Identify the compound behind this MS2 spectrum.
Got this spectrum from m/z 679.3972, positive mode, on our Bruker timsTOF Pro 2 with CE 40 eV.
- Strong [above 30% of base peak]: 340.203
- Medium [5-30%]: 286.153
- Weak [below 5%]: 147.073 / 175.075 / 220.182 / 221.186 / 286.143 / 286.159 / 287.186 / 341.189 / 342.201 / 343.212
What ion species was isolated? [2M+H]+
Anyone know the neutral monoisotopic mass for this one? 339.1947
Parent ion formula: C40H51N6O4+
Give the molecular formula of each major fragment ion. 340.203 C20H26N3O2+, 286.153 C16H20N3O2+
Determine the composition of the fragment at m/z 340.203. C20H26N3O2+
From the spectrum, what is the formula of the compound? C20H25N3O2
What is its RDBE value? 10
Contained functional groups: amide, benzene ring, piperidine, pyrazole
Compound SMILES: Cc1cc(C2CCCN(C(=O)c3ccccc3OC3CCC3)C2)n[nH]1
